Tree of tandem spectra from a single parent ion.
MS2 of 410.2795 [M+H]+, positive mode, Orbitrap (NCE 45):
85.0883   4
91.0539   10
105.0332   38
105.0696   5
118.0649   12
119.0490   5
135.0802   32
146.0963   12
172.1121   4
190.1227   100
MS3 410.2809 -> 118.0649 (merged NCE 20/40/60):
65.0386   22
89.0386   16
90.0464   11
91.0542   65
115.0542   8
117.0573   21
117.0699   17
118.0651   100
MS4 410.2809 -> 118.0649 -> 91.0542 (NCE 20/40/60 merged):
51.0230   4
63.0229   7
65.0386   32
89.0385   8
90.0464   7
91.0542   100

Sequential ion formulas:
C25H36N3O2+ -(C17H28N2O2)-> C8H8N+ -(CHN)-> C7H7+
Which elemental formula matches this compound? C25H35N3O2. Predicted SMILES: CCN(CC)Cc1ccc(C(=O)N(CCc2ccccc2OC)C2CCNC2)cc1.
